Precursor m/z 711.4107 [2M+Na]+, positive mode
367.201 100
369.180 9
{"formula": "C20H28N2O3", "instrument": "Bruker timsTOF Pro 2", "collision_energy": "stepped 20/40/60 eV", "ccs": "266.4"}
